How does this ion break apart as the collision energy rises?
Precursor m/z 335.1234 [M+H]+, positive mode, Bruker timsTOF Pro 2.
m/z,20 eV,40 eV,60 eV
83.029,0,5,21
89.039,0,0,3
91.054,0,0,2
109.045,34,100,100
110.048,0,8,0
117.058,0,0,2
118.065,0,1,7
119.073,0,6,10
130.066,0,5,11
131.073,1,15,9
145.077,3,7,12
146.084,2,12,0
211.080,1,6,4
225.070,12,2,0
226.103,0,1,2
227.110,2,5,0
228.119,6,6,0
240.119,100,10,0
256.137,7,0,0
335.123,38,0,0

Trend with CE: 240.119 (C16H15FN+) dominant early, 109.045 (C7H6F+) dominant late.
1. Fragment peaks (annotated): 240.119 C16H15FN+, 225.070 C10H13N2O2S+, 146.084 C9H10N2+, 131.073 C9H9N+, 130.066 C9H8N+, 119.073 C8H9N+, 109.045 C7H6F+
2. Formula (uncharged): C17H19FN2O2S
3. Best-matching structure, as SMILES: CS(=O)(=O)N1CCc2c(cccc2NCc2cccc(F)c2)C1
